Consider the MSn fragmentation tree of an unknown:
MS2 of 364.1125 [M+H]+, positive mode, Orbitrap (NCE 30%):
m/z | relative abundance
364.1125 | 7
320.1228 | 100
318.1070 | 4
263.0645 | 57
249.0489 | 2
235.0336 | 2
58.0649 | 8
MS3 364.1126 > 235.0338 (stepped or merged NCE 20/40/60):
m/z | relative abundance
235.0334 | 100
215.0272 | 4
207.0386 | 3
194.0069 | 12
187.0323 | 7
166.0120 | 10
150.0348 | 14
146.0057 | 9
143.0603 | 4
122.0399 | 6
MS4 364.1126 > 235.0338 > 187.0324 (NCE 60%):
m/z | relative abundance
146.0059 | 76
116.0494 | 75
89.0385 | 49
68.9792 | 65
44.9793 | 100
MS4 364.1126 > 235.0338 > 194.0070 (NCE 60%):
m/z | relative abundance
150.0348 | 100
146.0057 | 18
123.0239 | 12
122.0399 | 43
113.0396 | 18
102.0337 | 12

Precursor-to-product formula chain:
C17H19FN3O3S+ -(C6H11NO2)-> C11H8FN2OS+ -(C2H3N)-> C9H5FNOS+
{"formula": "C17H18FN3O3S", "class": "Organoheterocyclic compounds > Quinolines and derivatives > Quinoline carboxylic acids", "name": "Rufloxacin", "smiles": "CN1CCN(c2c(F)cc3c(=O)c(C(=O)O)cn4c3c2SCC4)CC1"}
